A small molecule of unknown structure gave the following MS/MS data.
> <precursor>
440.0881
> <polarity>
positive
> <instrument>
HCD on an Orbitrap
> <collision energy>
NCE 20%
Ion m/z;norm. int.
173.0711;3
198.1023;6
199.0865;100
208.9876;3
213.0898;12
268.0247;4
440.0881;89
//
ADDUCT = [M+H]+
FORMULA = C19H16F3N3O4S
RDBE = 12
SMILES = c1cc(OC(F)(F)F)ccc1S(=O)(=O)NCCn1nc(-c2ccccc2)ccc1=O
